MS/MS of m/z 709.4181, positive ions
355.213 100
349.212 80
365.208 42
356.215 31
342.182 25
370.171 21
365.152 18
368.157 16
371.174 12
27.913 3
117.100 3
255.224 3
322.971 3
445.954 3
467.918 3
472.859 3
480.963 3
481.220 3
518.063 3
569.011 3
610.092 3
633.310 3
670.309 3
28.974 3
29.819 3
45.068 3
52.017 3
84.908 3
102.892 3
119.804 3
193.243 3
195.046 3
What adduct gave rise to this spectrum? [2M+H]+
What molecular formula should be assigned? C20H26N4O2
Annotate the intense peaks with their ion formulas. 355.213 C20H27N4O2+
Total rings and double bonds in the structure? 10
What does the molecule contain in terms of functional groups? methoxy; tertiary amine; benzene ring; pyrrolidine
Proposed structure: COc1ccccc1C=CCN1CC(OC)CC1c1nnc2n1CCC2
Instrument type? Bruker timsTOF Pro 2
Which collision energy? 20 eV
CCS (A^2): 253.8
